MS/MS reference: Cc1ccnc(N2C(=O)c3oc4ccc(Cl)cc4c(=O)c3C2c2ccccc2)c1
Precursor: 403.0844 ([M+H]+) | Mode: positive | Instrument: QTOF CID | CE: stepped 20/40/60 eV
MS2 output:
403.087	1.00
375.091	0.12
325.039	0.10
297.044	0.24
269.039	0.03
267.023	0.07
249.103	0.04
234.069	0.05
221.109	0.07
220.100	0.02
195.093	0.02
171.056	0.03
135.056	0.09
92.050	0.10
Collision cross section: 193.7
